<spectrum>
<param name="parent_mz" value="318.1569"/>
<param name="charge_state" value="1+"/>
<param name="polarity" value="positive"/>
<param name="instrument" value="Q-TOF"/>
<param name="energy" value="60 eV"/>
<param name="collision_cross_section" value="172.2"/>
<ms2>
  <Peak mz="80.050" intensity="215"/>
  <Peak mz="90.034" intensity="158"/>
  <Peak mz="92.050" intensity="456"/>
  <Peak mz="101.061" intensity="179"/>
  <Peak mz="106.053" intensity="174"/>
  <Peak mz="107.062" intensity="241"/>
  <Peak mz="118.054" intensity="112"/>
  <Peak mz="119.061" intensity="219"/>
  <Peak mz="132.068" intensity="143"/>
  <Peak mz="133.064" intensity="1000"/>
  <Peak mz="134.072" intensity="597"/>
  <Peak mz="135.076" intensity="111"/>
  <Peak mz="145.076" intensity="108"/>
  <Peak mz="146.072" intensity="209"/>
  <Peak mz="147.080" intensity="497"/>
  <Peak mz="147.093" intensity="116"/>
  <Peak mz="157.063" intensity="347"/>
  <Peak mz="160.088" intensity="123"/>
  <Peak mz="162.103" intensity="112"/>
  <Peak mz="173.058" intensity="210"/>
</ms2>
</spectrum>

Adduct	[M+H]+
Neutral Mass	317.1488
Formula	C15H19N5O3
Fragments	101.061 C5H9O2+; 92.050 C6H6N+; 90.034 C6H4N+; 80.050 C5H6N+
Smiles	CCc1nnnn1-c1ccccc1NC(=O)C1OCCOC1C
